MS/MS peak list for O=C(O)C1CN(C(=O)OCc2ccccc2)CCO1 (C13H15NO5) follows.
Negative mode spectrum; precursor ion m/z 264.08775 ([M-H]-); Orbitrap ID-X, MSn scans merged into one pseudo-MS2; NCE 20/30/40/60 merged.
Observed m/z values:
41.00278 10
43.01841 21
77.03969 8
107.04994 54
264.08762 100
